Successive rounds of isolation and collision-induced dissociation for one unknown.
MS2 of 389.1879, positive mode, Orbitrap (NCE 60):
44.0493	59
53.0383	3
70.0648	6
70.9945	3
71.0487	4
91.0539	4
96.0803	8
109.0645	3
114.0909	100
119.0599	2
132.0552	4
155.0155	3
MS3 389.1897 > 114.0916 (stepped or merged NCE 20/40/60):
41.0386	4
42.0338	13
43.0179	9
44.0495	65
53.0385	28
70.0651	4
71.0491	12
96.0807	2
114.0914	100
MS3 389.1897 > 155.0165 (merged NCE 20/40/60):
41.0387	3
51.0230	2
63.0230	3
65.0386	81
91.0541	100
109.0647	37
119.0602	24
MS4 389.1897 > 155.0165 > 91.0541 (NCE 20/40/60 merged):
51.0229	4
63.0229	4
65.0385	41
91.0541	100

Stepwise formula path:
C21H29N2O3S+ -(C15H17NO2S)-> C6H12NO+
C21H29N2O3S+ -(C14H22N2O)-> C7H7O2S+ -(O2S)-> C7H7+
What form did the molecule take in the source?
[M+H]+
Give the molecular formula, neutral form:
C21H28N2O3S
Tentative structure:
Cc1ccc(S(=O)(=O)NC(CCN2CCC(O)CC2)c2ccccc2)cc1
